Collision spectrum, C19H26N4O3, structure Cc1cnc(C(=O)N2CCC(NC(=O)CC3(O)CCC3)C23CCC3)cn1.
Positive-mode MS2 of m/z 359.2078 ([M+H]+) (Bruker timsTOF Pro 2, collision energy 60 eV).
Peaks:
{67.055, 11}; {69.068, 7}; {71.048, 6}; {77.039, 38}; {80.050, 20}; {82.065, 39}; {91.057, 23}; {93.045, 100}; {93.071, 20}; {98.097, 7}; {110.097, 52}; {121.039, 32}
CCS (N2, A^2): 185.6
